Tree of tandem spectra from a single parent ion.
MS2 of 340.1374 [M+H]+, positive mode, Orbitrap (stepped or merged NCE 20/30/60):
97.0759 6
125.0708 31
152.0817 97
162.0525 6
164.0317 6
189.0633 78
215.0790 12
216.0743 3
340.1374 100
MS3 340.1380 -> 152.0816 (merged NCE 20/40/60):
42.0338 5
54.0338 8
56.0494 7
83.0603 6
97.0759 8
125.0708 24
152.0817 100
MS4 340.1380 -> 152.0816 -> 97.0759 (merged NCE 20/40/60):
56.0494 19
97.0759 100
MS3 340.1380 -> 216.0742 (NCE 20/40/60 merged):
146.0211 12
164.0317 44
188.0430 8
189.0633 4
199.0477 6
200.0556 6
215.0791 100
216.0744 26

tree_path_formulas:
C15H17F3N5O+ -(C8H7F3N2)-> C7H10N3O+ -(C2HNO)-> C5H9N2+
C15H17F3N5O+ -(C6H8N2O)-> C9H9F3N3+
Q: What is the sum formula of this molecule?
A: C15H16F3N5O
Q: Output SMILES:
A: Cn1ccnc(N2CCN(c3ccc(C(F)(F)F)cn3)CC2)c1=O
